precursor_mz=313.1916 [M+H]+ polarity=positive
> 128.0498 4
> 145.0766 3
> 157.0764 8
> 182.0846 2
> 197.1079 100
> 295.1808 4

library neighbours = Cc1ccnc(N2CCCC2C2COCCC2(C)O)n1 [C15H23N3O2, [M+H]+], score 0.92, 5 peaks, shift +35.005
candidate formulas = C11H26ClFN6O (+0.8 ppm), C14H27F3N2S (-1.2 ppm), C19H24N2O2 (+1.7 ppm), C16H28ClF3 (+3.7 ppm), C9H25FN8OS (-4.1 ppm); 26 CHNOPSFCl formulas within 10 ppm
formula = C19H24N2O2
precursor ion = C19H25N2O2+
smiles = CC1(O)CCOCC1C1CCCN1c1ccc2ccccc2n1
instrument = Bruker timsTOF Pro 2
collision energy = 40 eV
ccs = 170.6
